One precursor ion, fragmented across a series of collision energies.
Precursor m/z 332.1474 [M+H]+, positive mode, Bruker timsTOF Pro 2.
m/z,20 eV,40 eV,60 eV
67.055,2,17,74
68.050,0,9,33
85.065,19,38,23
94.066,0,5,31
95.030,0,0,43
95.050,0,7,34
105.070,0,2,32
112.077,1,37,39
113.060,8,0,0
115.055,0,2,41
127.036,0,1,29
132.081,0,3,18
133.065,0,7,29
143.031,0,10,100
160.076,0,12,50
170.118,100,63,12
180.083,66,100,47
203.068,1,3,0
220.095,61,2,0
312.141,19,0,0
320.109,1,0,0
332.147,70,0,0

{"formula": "C16H20F3NO3", "smiles": "CC(COc1ccccc1C(F)(F)F)NC(=O)C1CCOCC1"}
